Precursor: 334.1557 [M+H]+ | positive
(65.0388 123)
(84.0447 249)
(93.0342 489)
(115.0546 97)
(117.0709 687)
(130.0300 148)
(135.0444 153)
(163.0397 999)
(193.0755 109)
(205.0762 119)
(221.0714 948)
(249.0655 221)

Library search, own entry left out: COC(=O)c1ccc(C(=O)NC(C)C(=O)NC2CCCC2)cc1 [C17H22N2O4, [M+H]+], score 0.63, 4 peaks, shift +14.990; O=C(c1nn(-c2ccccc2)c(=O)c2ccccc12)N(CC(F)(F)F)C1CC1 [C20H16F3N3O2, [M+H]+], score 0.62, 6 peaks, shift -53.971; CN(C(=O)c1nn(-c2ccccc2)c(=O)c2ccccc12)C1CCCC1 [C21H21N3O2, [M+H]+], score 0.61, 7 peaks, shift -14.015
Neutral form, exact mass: 333.1477
Formula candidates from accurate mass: C20H19N3O2 (+2.1 ppm), C10H17F2N9O2 (+3.3 ppm), C9H21F2N5O6 (+7.3 ppm), C18H18F3N3 (+9.4 ppm); 48 CHNOPSFCl formulas within 10 ppm
Write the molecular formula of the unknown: C20H19N3O2
Key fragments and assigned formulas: 221.0714 C14H9N2O+; 93.0342 C6H5O+; 84.0447 C4H6NO+
Which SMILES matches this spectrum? CCN(C(=O)c1nn(-c2ccccc2)c(=O)c2ccccc12)C1CC1
MS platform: Bruker timsTOF Pro 2
Which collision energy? 40 eV
CCS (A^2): 178.8
